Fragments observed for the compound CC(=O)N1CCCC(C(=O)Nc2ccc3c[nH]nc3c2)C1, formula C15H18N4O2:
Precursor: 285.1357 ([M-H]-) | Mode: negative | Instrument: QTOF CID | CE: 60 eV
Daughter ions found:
mz	132.0574	104.0508	131.0486	91.0302	144.0569	103.0428	158.0360	116.0377
Abundance	100	73	15	13	12	8	8	5
CCS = 173.0
